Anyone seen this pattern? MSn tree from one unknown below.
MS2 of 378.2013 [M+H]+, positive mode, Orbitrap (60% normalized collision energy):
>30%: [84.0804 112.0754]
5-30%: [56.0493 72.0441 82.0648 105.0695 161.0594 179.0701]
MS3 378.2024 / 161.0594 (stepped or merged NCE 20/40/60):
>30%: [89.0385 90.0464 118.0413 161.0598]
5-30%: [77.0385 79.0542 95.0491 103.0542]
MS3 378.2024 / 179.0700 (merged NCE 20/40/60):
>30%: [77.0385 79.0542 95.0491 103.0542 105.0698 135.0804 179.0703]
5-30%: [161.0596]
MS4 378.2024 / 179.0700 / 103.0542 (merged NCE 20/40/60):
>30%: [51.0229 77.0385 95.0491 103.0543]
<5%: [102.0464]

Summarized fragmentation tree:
C19H28N3O5+, minus C9H19N3O3 gives C10H9O2+
C19H28N3O5+, minus C9H17N3O2 gives C10H11O3+, minus C2H4O3 gives C8H7+
1. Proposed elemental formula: C19H27N3O5
2. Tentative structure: COc1cc(C(=O)O)ccc1CCNC(=O)C1CCN(C(=O)N(C)C)CC1
